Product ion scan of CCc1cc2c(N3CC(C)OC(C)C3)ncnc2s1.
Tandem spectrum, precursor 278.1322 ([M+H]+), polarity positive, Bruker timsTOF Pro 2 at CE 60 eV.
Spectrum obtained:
137.017 / 100 = C6H5N2S+
150.025 / 95 = C7H6N2S+
163.033 / 86 = C8H7N2S+
165.040 / 67
190.044 / 66 = C9H8N3S+
178.049 / 57
192.059 / 39 = C9H10N3S+
177.036 / 33
204.060 / 33 = C10H10N3S+
148.009 / 27 = C7H4N2S+
153.048 / 26
136.022 / 24
205.067 / 22
177.049 / 22 = C9H9N2S+
176.031 / 21
149.017 / 19 = C7H5N2S+
191.055 / 18
123.013 / 14
189.038 / 14
